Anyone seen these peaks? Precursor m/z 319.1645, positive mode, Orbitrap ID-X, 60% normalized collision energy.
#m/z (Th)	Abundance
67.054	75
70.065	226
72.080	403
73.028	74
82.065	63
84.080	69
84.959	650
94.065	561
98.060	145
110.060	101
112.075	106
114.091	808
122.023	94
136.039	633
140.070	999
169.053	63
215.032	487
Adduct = [M+H]+
Formula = C17H22N2O4
Fragments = 140.070 C7H10NO2+; 136.039 C7H6NO2+; 114.091 C6H12NO+
Diagnostic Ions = 70.065 = pyrrolinium (proline/pyrrolidine immonium)
Rdbe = 8
Smiles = CCCOc1ccccc1N1C(=O)CC(N2CCOCC2)C1=O
Name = 3-(4-morpholinyl)-1-(2-propoxyphenyl)-2,5-pyrrolidinedione
